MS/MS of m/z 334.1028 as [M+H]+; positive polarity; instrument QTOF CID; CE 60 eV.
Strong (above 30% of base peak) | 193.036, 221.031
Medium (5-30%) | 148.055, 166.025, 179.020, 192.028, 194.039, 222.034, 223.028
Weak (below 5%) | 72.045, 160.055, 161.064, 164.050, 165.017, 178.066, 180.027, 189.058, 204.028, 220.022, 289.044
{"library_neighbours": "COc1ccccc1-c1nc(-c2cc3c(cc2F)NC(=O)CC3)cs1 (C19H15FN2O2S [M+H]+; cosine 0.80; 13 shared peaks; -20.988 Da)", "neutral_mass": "333.0947", "formula": "C16H16FN3O2S", "fragments": "221.031 C11H8FNOS+; 193.036 C10H8FNS+; 192.028 C10H7FNS+", "groups": "amide; lactam; benzene ring; thiazole; aryl fluoride", "smiles": "CN(C)C(=O)Cc1nc(-c2cc3c(cc2F)NC(=O)CC3)cs1", "name": "2-[4-(7-fluoro-2-oxo-1,2,3,4-tetrahydroquinolin-6-yl)-1,3-thiazol-2-yl]-N,N-dimethylacetamide"}
